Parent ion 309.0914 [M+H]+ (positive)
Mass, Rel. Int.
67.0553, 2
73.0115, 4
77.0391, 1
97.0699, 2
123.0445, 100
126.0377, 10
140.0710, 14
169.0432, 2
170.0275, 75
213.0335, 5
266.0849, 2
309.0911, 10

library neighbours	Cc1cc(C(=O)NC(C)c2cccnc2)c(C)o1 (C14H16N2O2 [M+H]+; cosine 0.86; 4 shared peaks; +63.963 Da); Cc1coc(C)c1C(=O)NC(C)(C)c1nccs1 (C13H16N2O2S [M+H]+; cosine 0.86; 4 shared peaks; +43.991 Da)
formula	C14H16N2O4S
fragments	213.0335 C8H9N2O3S+, 170.0275 C7H8NO2S+, 140.0710 C7H10NO2+, 126.0377 C6H8NS+, 123.0445 C7H7O2+
smiles	Cc1cc(C)c(C(=O)NC(C)c2nc(C)c(C(=O)O)s2)o1
instrument	Bruker timsTOF Pro 2
collision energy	stepped 20/40/60 eV
ccs	172.6
